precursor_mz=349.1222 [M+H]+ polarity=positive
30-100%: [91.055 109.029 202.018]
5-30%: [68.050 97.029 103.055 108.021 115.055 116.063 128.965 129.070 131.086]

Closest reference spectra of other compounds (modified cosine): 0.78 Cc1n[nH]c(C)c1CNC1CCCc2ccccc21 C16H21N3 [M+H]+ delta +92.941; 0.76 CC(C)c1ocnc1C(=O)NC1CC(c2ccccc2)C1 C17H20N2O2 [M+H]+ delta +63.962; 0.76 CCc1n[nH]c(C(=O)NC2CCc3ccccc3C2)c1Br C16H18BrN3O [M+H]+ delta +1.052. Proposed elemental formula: C17H20N2O4S. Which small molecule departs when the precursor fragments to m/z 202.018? C10H13N. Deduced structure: CNS(=O)(=O)c1cc(C(=O)NCC2(c3ccccc3)CC2)c(C)o1. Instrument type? Bruker timsTOF Pro 2. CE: 60 eV. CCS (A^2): 186.5.
